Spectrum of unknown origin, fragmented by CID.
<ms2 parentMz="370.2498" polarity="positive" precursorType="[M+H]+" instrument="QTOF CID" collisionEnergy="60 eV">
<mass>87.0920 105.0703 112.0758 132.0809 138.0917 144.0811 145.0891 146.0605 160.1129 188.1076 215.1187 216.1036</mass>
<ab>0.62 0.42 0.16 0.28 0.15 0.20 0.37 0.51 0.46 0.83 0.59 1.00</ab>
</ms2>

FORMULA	C22H31N3O2
NAME	3-(4-cyclopentylpiperazine-1-carbonyl)-1-(3,5-dimethylphenyl)pyrrolidin-2-one
SMILES	c1(N2CCC(C(=O)N3CCN(C4CCCC4)CC3)C2=O)cc(C)cc(C)c1
